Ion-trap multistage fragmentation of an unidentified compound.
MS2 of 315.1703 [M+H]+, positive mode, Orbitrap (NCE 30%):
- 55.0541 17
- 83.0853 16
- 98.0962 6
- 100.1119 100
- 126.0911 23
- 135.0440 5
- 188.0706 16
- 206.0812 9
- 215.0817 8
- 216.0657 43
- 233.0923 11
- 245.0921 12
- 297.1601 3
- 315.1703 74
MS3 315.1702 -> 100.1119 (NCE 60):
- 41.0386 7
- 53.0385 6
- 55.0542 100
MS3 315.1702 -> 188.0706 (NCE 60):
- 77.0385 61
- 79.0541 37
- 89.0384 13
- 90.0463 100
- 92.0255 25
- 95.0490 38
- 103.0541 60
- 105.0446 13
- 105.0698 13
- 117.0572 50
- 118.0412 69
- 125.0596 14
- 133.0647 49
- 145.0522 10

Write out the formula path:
C18H23N2O3+ -(C12H9NO3)-> C6H14N+
C18H23N2O3+ -(C7H13NO)-> C11H10NO2+
- Chemical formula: C18H22N2O3
- Resolved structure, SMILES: COc1cccc(-c2cc(CC(=O)N3CCCCC3C)no2)c1
